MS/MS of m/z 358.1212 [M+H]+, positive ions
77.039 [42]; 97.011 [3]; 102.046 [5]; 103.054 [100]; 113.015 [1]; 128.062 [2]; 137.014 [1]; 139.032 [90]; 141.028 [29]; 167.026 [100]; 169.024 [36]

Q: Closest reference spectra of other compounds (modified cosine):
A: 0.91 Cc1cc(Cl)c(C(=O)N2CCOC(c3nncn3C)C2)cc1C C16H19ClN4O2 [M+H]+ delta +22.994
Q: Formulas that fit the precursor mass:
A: C10H20F5N3O3S (-1.8 ppm), C20H20ClNO3 (+2.1 ppm), C15H20ClF4NO2 (+5.8 ppm), C12H25FN3O2PS2 (+8.2 ppm), C17H19F3NO2P (+9.4 ppm); 89 CHNOPSFCl formulas within 10 ppm
Q: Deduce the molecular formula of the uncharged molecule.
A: C20H20ClNO3
Q: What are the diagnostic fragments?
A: 77.039 = phenyl
Q: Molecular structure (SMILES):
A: Cc1cc(Cl)c(C(=O)N2CC(C(=O)O)C(c3ccccc3)C2)cc1C
Q: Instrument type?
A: Bruker timsTOF Pro 2
Q: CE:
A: 60 eV
Q: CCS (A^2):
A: 183.2
